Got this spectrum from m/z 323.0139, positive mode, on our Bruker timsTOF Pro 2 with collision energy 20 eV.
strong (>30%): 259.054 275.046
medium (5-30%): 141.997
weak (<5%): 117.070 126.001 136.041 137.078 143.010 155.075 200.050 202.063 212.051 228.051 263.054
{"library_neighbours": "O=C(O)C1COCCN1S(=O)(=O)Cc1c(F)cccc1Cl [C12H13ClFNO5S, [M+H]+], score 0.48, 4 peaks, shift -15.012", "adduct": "[M+H-NH3]+", "candidate_formulas": "C8H13F3NO8P (+0.3 ppm), C13H13N3O4S2 (-4.6 ppm), C14H9N7S2 (-8.6 ppm); 105 CHNOPSFCl formulas within 10 ppm", "formula": "C13H13N3O4S2", "groups": "aniline nitrogen; nitro; sulfonamide; benzene ring; thiophene", "name": "1-[(5-nitrothiophen-3-yl)methyl]-2,3-dihydro-1H-indole-5-sulfonamide", "smiles": "NS(=O)(=O)c1ccc2c(c1)CCN2Cc1csc([N+](=O)[O-])c1"}
